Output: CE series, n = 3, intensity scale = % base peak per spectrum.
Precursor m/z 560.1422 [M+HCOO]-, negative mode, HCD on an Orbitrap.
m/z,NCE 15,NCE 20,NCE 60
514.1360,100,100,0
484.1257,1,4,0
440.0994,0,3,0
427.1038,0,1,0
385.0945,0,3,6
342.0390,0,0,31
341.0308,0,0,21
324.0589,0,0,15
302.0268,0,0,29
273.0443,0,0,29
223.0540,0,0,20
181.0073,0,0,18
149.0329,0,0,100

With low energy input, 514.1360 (C21H23F3N5O5S-) is the prominent product ion; with high energy input, 149.0329 (C5H4F3N2-) is.
formula	C21H24F3N5O5S
smiles	Cc1[nH]nc(C(F)(F)F)c1Cc1sc2c(c1C(=O)N1CC(C)(O)CO1)c(=O)n(C)c(=O)n2C(C)C
